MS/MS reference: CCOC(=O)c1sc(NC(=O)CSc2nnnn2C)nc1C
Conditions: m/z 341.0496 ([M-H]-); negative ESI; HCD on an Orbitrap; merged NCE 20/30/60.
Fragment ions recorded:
55.030 100
341.049 76 C11H13N6O3S2-
115.008 57 C2H3N4S-
184.030 38
257.005 38 C9H9N2O3S2-
57.975 33 CNS-
267.066 26
185.038 16 C7H9N2O2S-
137.989 15
42.009 15
189.004 14
193.061 10
